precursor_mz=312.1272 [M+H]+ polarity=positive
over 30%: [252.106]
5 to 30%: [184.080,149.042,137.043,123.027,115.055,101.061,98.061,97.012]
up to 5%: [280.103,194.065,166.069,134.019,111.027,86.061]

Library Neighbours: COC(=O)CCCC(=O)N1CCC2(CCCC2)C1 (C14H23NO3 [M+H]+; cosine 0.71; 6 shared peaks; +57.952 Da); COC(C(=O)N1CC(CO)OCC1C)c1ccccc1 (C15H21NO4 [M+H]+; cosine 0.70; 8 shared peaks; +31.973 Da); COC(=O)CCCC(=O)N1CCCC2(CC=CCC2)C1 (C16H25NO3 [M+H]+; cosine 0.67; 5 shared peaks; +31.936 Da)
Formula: C15H21NO4S
Fragments: 252.106 C13H18NO2S+; 149.042 C9H9S+; 137.043 C8H9S+; 123.027 C7H7S+; 98.061 C5H8NO+
Groups: ester, amide, alcohol, methoxy, pyrrolidine, thiophene
Smiles: COC(=O)CCCC(=O)N1CC(CO)C(c2ccsc2)C1
Instrument: Bruker timsTOF Pro 2
Collision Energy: 40 eV
Ccs: 173.2
